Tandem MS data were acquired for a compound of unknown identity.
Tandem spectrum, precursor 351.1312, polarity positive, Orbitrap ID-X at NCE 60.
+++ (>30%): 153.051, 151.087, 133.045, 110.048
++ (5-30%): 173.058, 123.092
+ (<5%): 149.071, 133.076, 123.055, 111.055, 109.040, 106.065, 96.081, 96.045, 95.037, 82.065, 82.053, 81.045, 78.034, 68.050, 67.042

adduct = [M+H]+
neutral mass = 350.1242
fragments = 173.058 C9H8F3+, 153.051 C9H7F2+, 151.087 C8H11N2O+, 133.076 C8H9N2+, 133.045 C9H6F+, 123.092 C7H11N2+, 110.048 C5H6N2O+, 81.045 C4H5N2+
formula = C18H17F3N2O2
groups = amide, benzene ring, pyridine, trifluoromethyl
smiles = c1ccnc2c1N(C(=O)C(C)c1ccccc1C(F)(F)F)CC(C)O2
